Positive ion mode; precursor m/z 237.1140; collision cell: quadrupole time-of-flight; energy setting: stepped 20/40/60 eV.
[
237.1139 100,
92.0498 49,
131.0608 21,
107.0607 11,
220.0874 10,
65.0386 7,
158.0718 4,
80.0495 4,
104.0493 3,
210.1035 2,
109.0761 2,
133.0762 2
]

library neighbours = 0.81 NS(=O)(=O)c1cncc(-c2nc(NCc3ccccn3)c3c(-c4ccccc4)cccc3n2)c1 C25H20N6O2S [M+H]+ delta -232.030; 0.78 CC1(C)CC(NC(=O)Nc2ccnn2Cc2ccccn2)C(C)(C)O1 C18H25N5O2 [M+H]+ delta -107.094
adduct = [M+H]+
formula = C14H12N4
precursor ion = C14H13N4+
smiles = c1ccc(CNc2ncnc3ccccc23)nc1
